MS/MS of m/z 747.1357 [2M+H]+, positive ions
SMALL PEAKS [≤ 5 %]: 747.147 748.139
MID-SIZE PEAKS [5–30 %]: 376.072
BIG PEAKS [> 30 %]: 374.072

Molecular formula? C16H12FN5O3S
Instrument: Bruker timsTOF Pro 2
Collision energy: 20 eV
CCS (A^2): 273.1
